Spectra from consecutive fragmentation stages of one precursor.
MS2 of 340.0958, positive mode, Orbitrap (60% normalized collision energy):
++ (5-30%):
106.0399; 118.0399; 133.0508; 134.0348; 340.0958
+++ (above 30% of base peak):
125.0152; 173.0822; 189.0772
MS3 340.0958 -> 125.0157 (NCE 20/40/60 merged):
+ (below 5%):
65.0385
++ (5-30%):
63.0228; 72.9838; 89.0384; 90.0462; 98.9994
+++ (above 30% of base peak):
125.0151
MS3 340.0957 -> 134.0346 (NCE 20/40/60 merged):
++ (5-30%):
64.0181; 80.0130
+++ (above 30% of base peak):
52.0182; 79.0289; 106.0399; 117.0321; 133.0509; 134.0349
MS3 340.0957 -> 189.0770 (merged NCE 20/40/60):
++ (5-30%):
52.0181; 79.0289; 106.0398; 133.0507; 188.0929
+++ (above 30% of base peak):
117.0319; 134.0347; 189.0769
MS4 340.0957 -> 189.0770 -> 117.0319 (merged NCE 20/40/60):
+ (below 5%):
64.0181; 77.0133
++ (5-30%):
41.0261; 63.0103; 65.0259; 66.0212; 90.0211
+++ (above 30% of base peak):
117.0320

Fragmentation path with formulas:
C17H15ClN5O+ -(C10H9N5O)-> C7H6Cl+
Give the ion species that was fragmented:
[M+H]+
Formula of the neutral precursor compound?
C17H14ClN5O
Assigned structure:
CCc1nnc2ccc(-c3noc(Cc4cccc(Cl)c4)n3)cn12
Identified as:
5-[(3-CHLOROPHENYL)METHYL]-3-{3-ETHYL-[1,2,4]TRIAZOLO[4,3-A]PYRIDIN-6-YL}-1,2,4-OXADIAZOLE
